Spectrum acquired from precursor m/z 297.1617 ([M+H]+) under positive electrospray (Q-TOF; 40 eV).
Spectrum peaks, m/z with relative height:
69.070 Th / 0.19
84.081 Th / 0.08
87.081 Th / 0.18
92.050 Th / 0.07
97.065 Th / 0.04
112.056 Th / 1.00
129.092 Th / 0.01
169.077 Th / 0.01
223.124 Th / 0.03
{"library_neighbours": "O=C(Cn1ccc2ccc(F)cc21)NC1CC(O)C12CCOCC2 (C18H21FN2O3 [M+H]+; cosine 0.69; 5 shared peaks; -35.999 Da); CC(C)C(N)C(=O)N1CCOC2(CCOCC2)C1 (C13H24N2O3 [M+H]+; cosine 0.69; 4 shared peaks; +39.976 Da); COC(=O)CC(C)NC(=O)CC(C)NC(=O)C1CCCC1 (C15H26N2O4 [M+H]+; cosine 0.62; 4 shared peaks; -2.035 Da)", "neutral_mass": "296.1536", "formula": "C15H21FN2O3", "smiles": "c1(F)ccccc1NC(=O)CNC(C)(CC)CC(=O)OC"}
